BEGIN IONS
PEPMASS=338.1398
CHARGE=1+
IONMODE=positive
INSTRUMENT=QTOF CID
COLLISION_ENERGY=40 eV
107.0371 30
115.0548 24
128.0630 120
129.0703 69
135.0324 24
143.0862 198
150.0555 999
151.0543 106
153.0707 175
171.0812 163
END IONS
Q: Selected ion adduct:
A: [M+H]+
Q: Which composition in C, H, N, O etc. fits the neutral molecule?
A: C20H19NO4
Q: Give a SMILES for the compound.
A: c1cc(C(=O)O)c(OC)cc1NC(=O)C1CC12CCc1ccccc12
Q: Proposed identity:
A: 4-({2',3'-dihydrospiro[cyclopropane-1,1'-inden]-3-yl}amido)-2-methoxybenzoic acid
